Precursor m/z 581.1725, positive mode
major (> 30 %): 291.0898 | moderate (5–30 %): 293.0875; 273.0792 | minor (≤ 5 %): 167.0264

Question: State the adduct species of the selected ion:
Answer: [2M+H]+
Question: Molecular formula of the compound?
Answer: C15H15ClN2O2
Question: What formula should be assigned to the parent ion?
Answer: C30H31Cl2N4O4+
Question: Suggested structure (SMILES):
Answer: Cc1cc(Cl)c(C(=O)Nc2c[nH]c(=O)c(C)c2)cc1C
Question: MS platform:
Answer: Bruker timsTOF Pro 2
Question: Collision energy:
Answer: 20/40/60 eV combined
Question: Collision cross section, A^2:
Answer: 264.6
